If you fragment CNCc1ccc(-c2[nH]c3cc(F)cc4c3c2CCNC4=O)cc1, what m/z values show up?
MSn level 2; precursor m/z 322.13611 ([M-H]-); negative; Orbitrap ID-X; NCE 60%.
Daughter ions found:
MZ: 41.99808, 223.07918, 234.07208, 248.08720, 249.09488, 277.07754, 291.09320, 292.10089
rel_int: 11, 4, 3, 4, 7, 3, 15, 100
annotation: CNO-, C15H10FN-, C16H9FN-, C17H11FN-, C17H12FN-, C17H10FN2O-, C18H12FN2O-, C18H13FN2O-
